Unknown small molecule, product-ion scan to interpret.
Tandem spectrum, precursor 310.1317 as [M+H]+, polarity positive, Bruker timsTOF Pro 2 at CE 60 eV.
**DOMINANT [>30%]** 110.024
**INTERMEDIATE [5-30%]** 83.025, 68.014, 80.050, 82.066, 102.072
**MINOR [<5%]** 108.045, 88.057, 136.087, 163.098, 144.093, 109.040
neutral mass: 309.1237
fragments: 136.087 C7H10N3+; 110.024 C5H4NO2+; 108.045 C6H6NO+; 102.072 C5H9FN+; 88.057 C4H7FN+; 82.066 C5H8N+
formula: C13H16FN5O3
groups: amide; aniline nitrogen; pyrrolidine
smiles: o1c(C)nnc1N1CC(F)CC1CNC(=O)c1ncoc1C
